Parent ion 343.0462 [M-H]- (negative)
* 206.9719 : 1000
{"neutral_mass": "344.0536", "formula": "C14H18BrFN2O2", "rdbe": "6", "instrument": "Orbitrap ID-X", "collision_energy": "NCE 20%"}
